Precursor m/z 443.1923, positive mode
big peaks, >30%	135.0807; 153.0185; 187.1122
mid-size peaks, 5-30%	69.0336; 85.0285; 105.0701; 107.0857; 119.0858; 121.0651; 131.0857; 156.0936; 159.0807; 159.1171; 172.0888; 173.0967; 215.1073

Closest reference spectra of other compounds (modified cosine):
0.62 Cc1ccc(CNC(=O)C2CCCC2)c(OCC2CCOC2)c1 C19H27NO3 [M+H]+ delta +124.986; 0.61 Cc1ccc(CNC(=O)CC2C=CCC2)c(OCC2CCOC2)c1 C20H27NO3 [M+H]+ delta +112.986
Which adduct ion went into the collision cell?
[M+H]+
Mass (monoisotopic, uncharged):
442.1839
Possible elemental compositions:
C18H31FO11 (0.0 ppm), C28H24F2N2O (-1.5 ppm), C21H30O10 (+2.5 ppm), C23H27FN4O2S (+2.6 ppm), C30H28ClF (-3.0 ppm); 88 CHNOPSFCl formulas within 5 ppm
Predicted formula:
C21H30O10
What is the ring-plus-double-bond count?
7
So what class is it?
Sesquiterpenoids
Natural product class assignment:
Terpenoids / Apocarotenoids / Apocarotenoids(ε-)
Compound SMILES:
CC(C=CC1(O)C(C)=CC(=O)CC1(C)COC1OC(CO)C(O)C(O)C1O)=CC(=O)O
What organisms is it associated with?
Persea americana
MS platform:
Orbitrap ID-X
Energy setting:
NCE 60%
